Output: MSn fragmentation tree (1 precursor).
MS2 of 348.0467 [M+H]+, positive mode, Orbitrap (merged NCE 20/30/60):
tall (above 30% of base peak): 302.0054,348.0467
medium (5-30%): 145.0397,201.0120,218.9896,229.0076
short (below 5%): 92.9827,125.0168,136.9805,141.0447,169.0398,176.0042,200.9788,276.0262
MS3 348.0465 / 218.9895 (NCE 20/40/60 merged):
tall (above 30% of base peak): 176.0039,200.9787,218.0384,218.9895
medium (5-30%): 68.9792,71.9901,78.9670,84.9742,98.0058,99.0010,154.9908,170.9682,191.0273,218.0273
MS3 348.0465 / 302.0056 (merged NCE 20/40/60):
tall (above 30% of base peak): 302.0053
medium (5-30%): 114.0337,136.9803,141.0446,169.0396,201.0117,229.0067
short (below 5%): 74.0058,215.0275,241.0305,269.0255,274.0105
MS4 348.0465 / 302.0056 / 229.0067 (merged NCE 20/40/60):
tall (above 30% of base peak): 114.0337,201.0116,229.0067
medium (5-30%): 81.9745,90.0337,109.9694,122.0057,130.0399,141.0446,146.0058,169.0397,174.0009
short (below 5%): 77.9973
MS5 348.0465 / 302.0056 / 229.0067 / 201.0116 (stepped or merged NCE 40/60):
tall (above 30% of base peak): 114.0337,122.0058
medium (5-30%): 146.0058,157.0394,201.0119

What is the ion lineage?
C15H14N3O3S2+, minus C2H6O gives C13H8N3O2S2+
formula	C15H13N3O3S2
smiles	CCOC(=O)c1cnc(SC)nc1Sc1nc2ccccc2o1
name	ethyl 4-(1,3-benzoxazol-2-ylsulfanyl)-2-(methylsulfanyl)-5-pyrimidinecarboxylate
